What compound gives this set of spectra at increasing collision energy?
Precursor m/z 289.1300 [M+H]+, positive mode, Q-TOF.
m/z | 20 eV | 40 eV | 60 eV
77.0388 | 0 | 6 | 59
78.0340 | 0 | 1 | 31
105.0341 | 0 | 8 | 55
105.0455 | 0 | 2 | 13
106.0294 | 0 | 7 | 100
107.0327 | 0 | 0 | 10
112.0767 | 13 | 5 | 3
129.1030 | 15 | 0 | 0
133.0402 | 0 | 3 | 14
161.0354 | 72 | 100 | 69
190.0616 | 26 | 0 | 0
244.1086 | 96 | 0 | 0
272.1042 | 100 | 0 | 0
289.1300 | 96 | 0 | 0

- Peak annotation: 272.1042 C14H14N3O3+, 244.1086 C13H14N3O2+, 190.0616 C9H8N3O2+, 161.0354 C8H5N2O2+, 133.0402 C7H5N2O+, 129.1030 C6H13N2O+, 112.0767 C6H10NO+, 105.0455 C6H5N2+
- Anyone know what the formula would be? C14H16N4O3
- SMILES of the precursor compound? NC(=O)C1CCN(C(=O)c2cc(-c3ccco3)[nH]n2)CC1
